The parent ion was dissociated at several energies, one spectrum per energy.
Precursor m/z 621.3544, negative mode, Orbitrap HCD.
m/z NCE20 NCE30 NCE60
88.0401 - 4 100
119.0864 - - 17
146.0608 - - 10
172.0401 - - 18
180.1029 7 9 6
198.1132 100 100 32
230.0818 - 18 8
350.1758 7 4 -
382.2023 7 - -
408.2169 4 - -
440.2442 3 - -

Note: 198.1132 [C10H16NO3-] is the top peak at low CE, replaced by 88.0401 [C3H6NO2-] once the energy is high.
{"adduct": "[M-H]-", "formula": "C36H50N2O7", "class": "Macrolactams", "smiles": "COC1C=CC=CC=CCC(OC(=O)C(C)NC(=O)C2CCCCC2)C(C)C(O)C(C)=CCCc2cc(O)cc(c2)NC(=O)C1", "name": "Trienomycin A"}
